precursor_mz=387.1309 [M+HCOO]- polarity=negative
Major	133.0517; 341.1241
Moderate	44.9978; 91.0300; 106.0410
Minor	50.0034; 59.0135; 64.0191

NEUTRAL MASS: 342.1328
CANDIDATE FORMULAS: C17H18N4O4 (-0.3 ppm), C14H27FO4S2 (-2.3 ppm), C12H18F4N4O3 (+3.5 ppm), C10H20F6N4S (+4.1 ppm), C13H25F2N2O2PS (-4.5 ppm); 34 CHNOPSFCl formulas within 5 ppm
FORMULA: C17H18N4O4
CLASS: Nucleosides, nucleotides, and analogues / Pyrrolopyrimidine nucleosides and nucleotides
SMILES: Nc1ncnc2c1ccn2C1OC(C(O)c2ccccc2)C(O)C1O
INSTRUMENT: Orbitrap ID-X, MSn scans merged into one pseudo-MS2
COLLISION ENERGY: stepped or merged NCE 15/20/40/60
